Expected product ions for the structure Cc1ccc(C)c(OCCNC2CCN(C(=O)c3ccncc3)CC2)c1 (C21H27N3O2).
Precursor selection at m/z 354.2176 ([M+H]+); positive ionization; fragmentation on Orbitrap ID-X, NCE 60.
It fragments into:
+++ [above 30% of base peak]: 106.0285. ++ [5-30%]: 78.0336; 135.0552; 189.1024. + [below 5%]: 96.0441.
